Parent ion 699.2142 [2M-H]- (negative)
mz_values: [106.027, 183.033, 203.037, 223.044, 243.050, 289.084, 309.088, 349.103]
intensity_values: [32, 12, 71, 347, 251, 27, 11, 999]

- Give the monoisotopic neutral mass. 350.1103
- Empirical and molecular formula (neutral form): C15H13F3N6O
- Main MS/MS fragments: 223.044 C9H5F2N4O-, 203.037 C9H4FN4O-
- Compound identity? 2-{3-[3-(1H-imidazol-2-yl)-1,2,4-oxadiazol-5-yl]-3-(trifluoromethyl)pyrrolidin-1-yl}pyridine
- Structure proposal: FC(F)(F)C1(c2nc(-c3ncc[nH]3)no2)CCN(c2ccccn2)C1
- Instrument: Bruker timsTOF Pro 2
- Collision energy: stepped 20/40/60 eV
- Collision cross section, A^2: 229.0
